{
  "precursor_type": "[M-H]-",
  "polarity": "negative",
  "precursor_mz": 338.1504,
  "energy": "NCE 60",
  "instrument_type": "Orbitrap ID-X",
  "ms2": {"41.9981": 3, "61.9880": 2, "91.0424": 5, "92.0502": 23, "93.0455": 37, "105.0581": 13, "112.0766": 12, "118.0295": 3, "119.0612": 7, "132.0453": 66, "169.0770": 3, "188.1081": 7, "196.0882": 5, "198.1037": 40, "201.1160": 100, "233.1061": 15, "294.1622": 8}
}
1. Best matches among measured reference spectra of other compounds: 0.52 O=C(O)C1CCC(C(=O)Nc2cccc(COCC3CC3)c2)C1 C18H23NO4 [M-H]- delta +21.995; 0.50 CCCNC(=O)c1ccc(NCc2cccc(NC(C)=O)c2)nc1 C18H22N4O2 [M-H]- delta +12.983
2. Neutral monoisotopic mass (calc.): 339.1583
3. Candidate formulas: C9H19F2N9O3 (-0.6 ppm), C19H21N3O3 (-1.8 ppm), C10H23FN7O3P (-2.1 ppm), C9H22ClF4N7 (+4.5 ppm), C13H26ClN3O5 (+4.7 ppm); 23 CHNOPSFCl formulas within 5 ppm
4. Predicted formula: C19H21N3O3
5. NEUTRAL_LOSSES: CO2 (carbon dioxide) to 294.1622
6. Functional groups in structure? carboxylic acid; amide; benzene ring; pyridine
7. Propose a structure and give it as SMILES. O=C(O)c1cccc(NCc2cccc(NC(=O)C3CCCC3)c2)n1
